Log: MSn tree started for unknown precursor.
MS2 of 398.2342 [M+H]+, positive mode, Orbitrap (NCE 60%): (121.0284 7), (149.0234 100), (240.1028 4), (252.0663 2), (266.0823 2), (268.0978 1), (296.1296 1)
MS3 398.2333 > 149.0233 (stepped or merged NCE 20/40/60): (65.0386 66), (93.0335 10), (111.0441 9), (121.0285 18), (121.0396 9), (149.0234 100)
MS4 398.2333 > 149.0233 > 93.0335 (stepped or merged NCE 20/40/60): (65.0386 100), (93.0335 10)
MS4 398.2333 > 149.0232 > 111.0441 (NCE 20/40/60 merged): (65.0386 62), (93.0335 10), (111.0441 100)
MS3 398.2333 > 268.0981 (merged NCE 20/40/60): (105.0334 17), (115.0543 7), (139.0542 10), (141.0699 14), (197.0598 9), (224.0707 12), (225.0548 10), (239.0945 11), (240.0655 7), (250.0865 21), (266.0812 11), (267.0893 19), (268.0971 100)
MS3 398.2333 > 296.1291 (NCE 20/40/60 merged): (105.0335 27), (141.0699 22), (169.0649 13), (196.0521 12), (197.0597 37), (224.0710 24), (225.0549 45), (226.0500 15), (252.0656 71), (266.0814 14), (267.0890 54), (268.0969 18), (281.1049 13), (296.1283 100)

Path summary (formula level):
C24H32NO4+ -(C16H27NO)-> C8H5O3+ -(C2O2)-> C6H5O+
C24H32NO4+ -(C8H18O)-> C16H14NO3+
C24H32NO4+ -(C6H14O)-> C18H18NO3+
Formula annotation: C24H31NO4. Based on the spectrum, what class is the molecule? Benzophenones. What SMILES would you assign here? CCCCCCOC(=O)c1ccccc1C(=O)c1ccc(N(CC)CC)cc1O. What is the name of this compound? Diethylamino hydroxybenzoyl hexyl benzoate.
